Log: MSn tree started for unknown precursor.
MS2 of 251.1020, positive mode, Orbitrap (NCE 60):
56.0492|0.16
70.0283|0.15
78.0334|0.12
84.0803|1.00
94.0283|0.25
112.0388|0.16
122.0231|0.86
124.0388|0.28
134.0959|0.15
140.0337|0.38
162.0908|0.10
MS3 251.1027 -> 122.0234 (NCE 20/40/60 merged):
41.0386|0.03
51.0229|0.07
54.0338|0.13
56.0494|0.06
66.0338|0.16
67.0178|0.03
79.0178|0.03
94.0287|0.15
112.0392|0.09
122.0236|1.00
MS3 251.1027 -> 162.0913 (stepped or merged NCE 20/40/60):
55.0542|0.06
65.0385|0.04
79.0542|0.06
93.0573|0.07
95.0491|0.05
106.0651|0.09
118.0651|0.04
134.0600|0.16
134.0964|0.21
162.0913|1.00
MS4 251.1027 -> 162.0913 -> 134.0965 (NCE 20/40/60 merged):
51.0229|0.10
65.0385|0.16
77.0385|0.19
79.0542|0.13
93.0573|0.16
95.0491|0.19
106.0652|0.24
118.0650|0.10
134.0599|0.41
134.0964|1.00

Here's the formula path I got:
C12H15N2O4+ -(C6H11NO2)-> C6H4NO2+
adduct	[M+H]+
formula	C12H14N2O4
smiles	O=C(O)C1CCCCN1C(=O)c1ccc(=O)[nH]c1
